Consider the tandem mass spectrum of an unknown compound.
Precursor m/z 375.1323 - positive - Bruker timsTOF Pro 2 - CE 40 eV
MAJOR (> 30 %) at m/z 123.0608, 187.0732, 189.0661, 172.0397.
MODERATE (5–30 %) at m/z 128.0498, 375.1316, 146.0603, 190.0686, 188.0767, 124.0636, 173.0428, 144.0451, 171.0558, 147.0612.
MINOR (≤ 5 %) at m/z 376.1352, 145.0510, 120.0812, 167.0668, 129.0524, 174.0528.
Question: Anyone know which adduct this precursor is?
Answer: [M+H]+
Question: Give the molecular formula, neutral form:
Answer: C20H17F3N2O2
Question: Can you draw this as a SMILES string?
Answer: Cc1ccc(C(CC(F)(F)F)NC(=O)c2c[nH]c(=O)c3ccccc23)cc1
